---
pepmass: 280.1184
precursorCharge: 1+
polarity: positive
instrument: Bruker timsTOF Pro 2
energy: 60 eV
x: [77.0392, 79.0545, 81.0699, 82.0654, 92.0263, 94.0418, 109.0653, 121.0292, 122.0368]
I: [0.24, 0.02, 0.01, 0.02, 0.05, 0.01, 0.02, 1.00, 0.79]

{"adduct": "[M+H]+", "candidate_formulas": "C15H21NS2 (-1.5 ppm), C14H17NO5 (+1.6 ppm), C7H15ClFN9 (-4.2 ppm); 17 CHNOPSFCl formulas within 10 ppm", "formula": "C14H17NO5", "fragments": "122.0368 C7H6O2+, 121.0292 C7H5O2+, 92.0263 C6H4O+, 77.0392 C6H5+", "smiles": "N(C(=O)COc1ccccc1OC)C1(C(=O)O)CCC1"}
